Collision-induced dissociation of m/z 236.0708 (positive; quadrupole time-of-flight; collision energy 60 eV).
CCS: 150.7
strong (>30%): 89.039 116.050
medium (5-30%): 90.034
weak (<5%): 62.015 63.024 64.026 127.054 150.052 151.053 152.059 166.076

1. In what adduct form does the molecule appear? [M+H-NH3]+
2. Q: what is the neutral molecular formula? C15H12N2O2
3. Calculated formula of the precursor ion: C15H10NO2+
4. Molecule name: 4-[(2-cyanophenyl)methoxy]benzamide
5. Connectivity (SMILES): N#Cc1ccccc1COc1ccc(C(N)=O)cc1
